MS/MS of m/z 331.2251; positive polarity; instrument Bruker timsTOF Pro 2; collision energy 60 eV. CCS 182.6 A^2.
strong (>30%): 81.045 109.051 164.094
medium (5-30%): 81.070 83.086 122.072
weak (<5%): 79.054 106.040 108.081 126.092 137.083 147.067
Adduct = [M+H]+
Formula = C17H26N6O
Smiles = Cc1nc2ncnn2c(NC2CCCC(C(=O)NC(C)C)C2)c1C
Name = 3-({5,6-dimethyl-[1,2,4]triazolo[1,5-a]pyrimidin-7-yl}amino)-N-(propan-2-yl)cyclohexane-1-carboxamide
